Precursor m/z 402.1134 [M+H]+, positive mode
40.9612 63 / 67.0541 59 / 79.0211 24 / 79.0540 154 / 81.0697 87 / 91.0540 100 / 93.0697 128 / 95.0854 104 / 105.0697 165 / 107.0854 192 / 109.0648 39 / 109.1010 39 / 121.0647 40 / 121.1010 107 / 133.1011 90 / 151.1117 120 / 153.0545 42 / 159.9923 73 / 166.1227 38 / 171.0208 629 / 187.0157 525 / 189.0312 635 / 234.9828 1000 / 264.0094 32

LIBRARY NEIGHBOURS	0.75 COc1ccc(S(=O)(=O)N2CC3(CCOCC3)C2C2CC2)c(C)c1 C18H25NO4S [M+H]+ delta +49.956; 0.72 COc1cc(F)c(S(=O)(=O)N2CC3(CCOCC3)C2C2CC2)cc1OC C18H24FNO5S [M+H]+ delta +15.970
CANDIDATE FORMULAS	C18H24ClNO5S (-0.6 ppm), C14H22F2NO8P (+2.5 ppm), C18H20N5O2PS (-3.5 ppm), C10H23Cl2F2N5O5 (+4.2 ppm), C12H19F4N7S2 (-4.5 ppm); 86 CHNOPSFCl formulas within 5 ppm
FORMULA	C18H24ClNO5S
GROUPS	methoxy, sulfonamide, benzene ring, aryl chloride
NAME	2-(2-chloro-4,5-dimethoxybenzenesulfonyl)-1-cyclopropyl-7-oxa-2-azaspiro[3.5]nonane
SMILES	COc1cc(Cl)c(S(=O)(=O)N2CC3(CCOCC3)C2C2CC2)cc1OC
INSTRUMENT	Orbitrap ID-X
COLLISION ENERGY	NCE 30%
